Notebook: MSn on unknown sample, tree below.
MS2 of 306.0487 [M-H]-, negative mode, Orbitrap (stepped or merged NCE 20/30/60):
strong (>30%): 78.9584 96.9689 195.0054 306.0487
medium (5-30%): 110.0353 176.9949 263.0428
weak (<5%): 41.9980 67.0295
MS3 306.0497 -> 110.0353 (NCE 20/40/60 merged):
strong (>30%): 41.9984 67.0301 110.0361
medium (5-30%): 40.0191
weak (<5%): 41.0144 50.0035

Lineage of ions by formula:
C9H13N3O7P- -(C5H9O6P)-> C4H4N3O-
Formula	C9H14N3O7P
Smiles	O=P(O)(O)OCC1OC(n2ccc(N)nc2=O)CC1O
Name	[(2R,3S,5R)-3-hydroxy-5-(2-hydroxy-4-iminopyrimidin-1-yl)oxolan-2-yl]methyl dihydrogen phosphate
Main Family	Enterobacteriaceae
